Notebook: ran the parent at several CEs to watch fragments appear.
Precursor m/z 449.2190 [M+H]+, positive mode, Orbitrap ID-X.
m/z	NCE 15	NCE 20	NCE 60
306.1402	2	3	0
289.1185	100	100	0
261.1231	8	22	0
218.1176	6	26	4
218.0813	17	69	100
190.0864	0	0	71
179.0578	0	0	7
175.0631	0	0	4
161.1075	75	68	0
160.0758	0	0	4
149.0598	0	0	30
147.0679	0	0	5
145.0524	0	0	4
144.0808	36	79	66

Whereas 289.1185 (C15H17N2O4+) is the most intense fragment under gentle conditions, 218.0813 (C12H12NO3+) prevails under harsh ones.
1. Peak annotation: 289.1185 C15H17N2O4+, 261.1231 C14H17N2O3+, 218.0813 C12H12NO3+, 190.0864 C11H12NO2+, 161.1075 C10H13N2+, 144.0808 C10H10N+
2. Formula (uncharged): C25H28N4O4
3. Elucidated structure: COc1ccc(OC)c2c1cc(C(=O)NC(C)C(=O)NCCc1c[nH]c3ccccc13)n2C
